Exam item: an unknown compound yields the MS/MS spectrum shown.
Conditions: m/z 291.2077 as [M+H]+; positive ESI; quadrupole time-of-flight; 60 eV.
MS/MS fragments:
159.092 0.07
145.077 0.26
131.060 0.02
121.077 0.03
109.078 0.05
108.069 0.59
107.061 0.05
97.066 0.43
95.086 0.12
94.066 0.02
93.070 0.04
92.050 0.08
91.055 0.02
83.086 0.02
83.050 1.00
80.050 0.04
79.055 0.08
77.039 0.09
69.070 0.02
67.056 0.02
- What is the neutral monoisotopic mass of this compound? 290.1994
- PRECURSOR_FORMULA: C17H27N2O2+
- Fragment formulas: 145.077 C9H9N2+; 108.069 C6H8N2+; 97.066 C6H9O+; 95.086 C7H11+; 83.050 C5H7O+
- Formula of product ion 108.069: C6H8N2+
- Which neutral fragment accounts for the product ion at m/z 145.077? C8H18O2
- Diagnostic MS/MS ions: 77.039 = phenyl
- Chemical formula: C17H26N2O2
- rdbe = 6
- Which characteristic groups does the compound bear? amide, aniline nitrogen, benzene ring
- Translate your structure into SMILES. CCCNc1ccccc1NC(=O)C(C)C1CCOCC1
